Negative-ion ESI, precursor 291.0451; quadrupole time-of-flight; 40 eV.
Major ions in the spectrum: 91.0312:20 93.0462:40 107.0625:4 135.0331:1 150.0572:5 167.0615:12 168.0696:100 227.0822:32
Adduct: [M-H]-
Candidate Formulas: C9H15ClF2O6 (-0.5 ppm), C7H11F3N2O7 (+1.9 ppm), C13H12N2O4S (+2.0 ppm), C9H12N2O9 (-6.5 ppm), C9H5F5N6 (+9.6 ppm); 63 CHNOPSFCl formulas within 10 ppm
Formula: C13H12N2O4S
Fragments: 93.0462 C5H5N2-; 91.0312 C5H3N2-
Smiles: COC(=O)c1cccc(S(=O)(=O)Nc2ccccn2)c1
